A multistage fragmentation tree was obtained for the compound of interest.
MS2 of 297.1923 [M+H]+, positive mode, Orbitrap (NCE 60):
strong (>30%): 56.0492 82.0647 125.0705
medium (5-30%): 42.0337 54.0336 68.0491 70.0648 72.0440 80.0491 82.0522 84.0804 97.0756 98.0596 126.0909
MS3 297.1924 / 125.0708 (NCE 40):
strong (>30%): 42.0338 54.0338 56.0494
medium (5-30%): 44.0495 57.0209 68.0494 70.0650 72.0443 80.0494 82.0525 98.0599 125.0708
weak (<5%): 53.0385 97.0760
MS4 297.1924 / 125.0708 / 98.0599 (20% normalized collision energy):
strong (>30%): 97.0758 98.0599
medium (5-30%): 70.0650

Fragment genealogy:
C14H25N4O3+, minus C8H16N2O2 gives C6H9N2O+, minus CHN gives C5H8NO+
Question: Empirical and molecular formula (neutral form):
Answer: C14H24N4O3
Question: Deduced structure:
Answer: CON1CCC(CC(=O)NC(C)c2nn(C)cc2O)CC1
